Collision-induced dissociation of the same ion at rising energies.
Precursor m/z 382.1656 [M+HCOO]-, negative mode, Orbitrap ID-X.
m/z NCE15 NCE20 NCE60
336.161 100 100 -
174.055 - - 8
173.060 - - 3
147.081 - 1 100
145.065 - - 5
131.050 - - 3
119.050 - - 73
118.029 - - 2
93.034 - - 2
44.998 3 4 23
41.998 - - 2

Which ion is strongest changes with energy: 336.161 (C21H22NO3-) at the low end, 147.081 (C10H11O-) at the high end.
1. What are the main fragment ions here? 336.161 C21H22NO3-; 147.081 C10H11O-; 119.050 C8H7O-
2. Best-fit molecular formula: C21H23NO3
3. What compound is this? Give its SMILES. COc1cccc(C2(NC(=O)C3CCCc4c(O)cccc43)CC2)c1
